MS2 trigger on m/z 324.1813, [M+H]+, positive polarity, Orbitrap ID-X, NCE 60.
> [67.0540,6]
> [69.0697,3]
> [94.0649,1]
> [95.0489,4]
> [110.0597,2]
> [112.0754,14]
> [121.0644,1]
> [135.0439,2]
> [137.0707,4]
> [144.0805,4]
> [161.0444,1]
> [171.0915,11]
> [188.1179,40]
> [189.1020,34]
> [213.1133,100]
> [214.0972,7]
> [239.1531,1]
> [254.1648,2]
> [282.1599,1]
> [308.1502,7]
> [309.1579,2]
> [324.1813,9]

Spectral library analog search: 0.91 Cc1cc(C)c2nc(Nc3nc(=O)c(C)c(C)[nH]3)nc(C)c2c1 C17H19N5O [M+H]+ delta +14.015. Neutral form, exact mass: 323.1746. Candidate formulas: C18H29NS2 (-0.4 ppm), C18H21N5O (-1.8 ppm), C10H23ClFN9 (-2.7 ppm), C12H26ClN5O3 (+5.0 ppm); 11 CHNOPSFCl formulas within 5 ppm. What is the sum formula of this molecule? C18H21N5O. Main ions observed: 308.1502 C17H18N5O+; 188.1179 C11H14N3+; 171.0915 C11H11N2+; 137.0707 C7H9N2O+. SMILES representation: CC(C)c1cc(=O)nc(Nc2nc(C)c3cc(C)c(C)cc3n2)[nH]1.
